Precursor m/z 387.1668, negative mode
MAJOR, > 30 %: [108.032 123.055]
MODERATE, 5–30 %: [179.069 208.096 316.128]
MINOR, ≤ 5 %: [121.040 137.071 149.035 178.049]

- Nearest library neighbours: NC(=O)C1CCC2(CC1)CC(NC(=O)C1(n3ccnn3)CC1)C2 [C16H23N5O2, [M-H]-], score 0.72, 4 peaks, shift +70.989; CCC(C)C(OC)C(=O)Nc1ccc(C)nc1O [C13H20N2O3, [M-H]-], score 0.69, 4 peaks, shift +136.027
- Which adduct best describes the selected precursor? [M-H]-
- Exact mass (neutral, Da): 388.1747
- Candidate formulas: C19H24N4O5 (-1.5 ppm), C20H31ClFO2P (+1.7 ppm), C14H33ClN4O2S2 (+1.9 ppm), C14H27F3N4O3S (-3.9 ppm); 48 CHNOPSFCl formulas within 5 ppm
- Determine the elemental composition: C19H24N4O5
- Annotated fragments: 316.128 C16H18N3O4-, 123.055 C6H7N2O-, 108.032 C5H4N2O-
- Putative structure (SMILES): CCNC(=O)Nc1ccc(OCC(=O)NCc2cc(OC)cc(OC)c2)nc1
- Which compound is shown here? N-[(3,5-DIMETHOXYPHENYL)METHYL]-2-({5-[(ETHYLCARBAMOYL)AMINO]PYRIDIN-2-YL}OXY)ACETAMIDE
- Instrument: Orbitrap ID-X
- Energy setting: NCE 30%
